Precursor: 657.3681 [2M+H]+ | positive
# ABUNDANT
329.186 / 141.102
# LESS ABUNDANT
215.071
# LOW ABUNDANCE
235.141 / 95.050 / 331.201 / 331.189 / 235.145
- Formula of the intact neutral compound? C19H24N2O3
- Assign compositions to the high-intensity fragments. 329.186 C19H25N2O3+; 215.071 C13H11O3+; 141.102 C7H13N2O+
- Elucidated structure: CNCC1CCN(C(=O)c2cc(COc3ccccc3)c(C)o2)C1
- Name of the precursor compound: methyl({1-[5-methyl-4-(phenoxymethyl)furan-2-carbonyl]pyrrolidin-3-yl}methyl)amine
- Which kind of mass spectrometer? Bruker timsTOF Pro 2
- CE: stepped 20/40/60 eV
- CCS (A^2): 253.3
